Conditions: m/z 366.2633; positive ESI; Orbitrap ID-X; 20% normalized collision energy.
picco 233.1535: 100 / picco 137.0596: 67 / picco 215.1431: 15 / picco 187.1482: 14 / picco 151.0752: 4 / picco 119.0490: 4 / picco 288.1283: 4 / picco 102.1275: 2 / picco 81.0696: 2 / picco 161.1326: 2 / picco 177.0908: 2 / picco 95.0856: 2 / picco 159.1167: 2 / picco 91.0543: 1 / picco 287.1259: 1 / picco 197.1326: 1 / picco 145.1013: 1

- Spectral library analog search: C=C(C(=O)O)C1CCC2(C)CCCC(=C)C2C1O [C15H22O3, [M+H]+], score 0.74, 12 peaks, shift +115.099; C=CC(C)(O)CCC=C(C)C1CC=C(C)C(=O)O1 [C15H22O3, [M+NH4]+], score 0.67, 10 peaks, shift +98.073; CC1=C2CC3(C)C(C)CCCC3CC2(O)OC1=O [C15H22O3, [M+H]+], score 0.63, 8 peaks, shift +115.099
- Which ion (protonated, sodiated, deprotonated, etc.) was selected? [M+NH4]+
- Formula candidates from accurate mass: C21H32O4 (-1.7 ppm), C22H33FS (+2.2 ppm), C14H29FN6O3 (+2.7 ppm), C14H32N6O2S (-3.6 ppm), C12H26F2N10 (-4.4 ppm); 9 CHNOPSFCl formulas within 5 ppm
- Provide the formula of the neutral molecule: C21H32O4
- Label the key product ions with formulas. 233.1535 C15H21O2+; 215.1431 C15H19O+; 187.1482 C14H19+; 151.0752 C9H11O2+; 137.0596 C8H9O2+
- Ontology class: Sesquiterpenoids
- What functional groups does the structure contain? carboxylic acid; ester
- In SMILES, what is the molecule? O=C(O)C(=C)C1CC(OC(=O)CC(C)CC)C2(C)CCCC(=C)C2C1
